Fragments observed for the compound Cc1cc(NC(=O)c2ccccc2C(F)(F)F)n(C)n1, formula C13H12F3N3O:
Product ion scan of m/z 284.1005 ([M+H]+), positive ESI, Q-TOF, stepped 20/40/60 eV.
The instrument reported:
strong (>30%) at m/z 145.027 [C7H4F3+]; 173.022 [C8H4F3O+]; 264.095 [C13H12F2N3O+]; 284.101 [C13H13F3N3O+].
medium (5-30%) at m/z 95.029; 244.089 [C13H11FN3O+].
weak (<5%) at m/z 113.071; 125.020 [C7H3F2+]; 183.056 [C11H7N2O+].
